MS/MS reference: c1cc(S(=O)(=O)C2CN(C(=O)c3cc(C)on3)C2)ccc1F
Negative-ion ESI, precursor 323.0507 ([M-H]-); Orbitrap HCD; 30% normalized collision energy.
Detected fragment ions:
41.9980(19)
137.0347(100)
158.9912(16)
323.0494(8)
